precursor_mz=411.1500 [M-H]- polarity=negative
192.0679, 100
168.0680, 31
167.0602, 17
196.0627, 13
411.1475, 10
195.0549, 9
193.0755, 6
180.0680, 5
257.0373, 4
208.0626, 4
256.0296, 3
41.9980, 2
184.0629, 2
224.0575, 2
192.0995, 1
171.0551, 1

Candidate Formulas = C21H24N4O3S (+0.9 ppm), C11H28ClF2N6O4P (+1.6 ppm), C17H28F3N2O2PS (+2.8 ppm), C14H27F3O10 (+4.0 ppm), C18H23ClF2N6O (-4.2 ppm); 80 CHNOPSFCl formulas within 5 ppm
Formula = C21H24N4O3S
Smiles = CN(CC(=O)NC1CCCC1)S(=O)(=O)c1ccc2nc(-c3ccccc3)[nH]c2c1
Name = N-CYCLOPENTYL-2-(N-METHYL2-PHENYL-1H-1,3-BENZODIAZOLE-5-SULFONAMIDO)ACETAMIDE
Instrument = Orbitrap ID-X
Collision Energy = 45% (normalized)
